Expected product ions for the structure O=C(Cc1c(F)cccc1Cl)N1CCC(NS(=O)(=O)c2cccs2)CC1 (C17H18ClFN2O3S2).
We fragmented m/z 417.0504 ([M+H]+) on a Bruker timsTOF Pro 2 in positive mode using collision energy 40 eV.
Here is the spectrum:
84.082 -- 1.00 C5H10N+
143.006 -- 0.96 C7H5ClF+
254.075 -- 0.15 C13H14ClFNO+
247.057 -- 0.07
200.028 -- 0.06 C9H8ClFNO+
146.958 -- 0.04
82.066 -- 0.03 C5H8N+
